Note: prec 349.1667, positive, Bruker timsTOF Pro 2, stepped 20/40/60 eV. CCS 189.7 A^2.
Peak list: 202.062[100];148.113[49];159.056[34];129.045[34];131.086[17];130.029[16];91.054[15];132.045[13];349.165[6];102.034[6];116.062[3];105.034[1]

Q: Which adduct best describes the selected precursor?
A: [M+H]+
Q: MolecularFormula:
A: C20H20N4O2
Q: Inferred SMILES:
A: O=C(NCc1nc2ccccc2c(=O)[nH]1)N1CCC(c2ccccc2)C1
